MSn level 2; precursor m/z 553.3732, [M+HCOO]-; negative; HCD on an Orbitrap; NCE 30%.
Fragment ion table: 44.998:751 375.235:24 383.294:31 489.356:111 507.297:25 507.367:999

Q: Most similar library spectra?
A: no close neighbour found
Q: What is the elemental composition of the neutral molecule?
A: C30H52O6
Q: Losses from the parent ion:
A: CH2O2 (formic acid from the adduct) to 507.367
Q: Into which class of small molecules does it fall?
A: Triterpenoids
Q: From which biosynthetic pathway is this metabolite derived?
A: Terpenoids; Triterpenoids; Lanostane, Tirucallane and Euphane triterpenoids
Q: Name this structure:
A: Fasciculol C
Q: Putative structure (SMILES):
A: C1C(O)C(O)C(C)(C)C2CCC3=C(CC(O)C4(C)C(C(CO)CCC(O)C(C)(C)O)CCC34C)C12C
Q: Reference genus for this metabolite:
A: Psilocybe
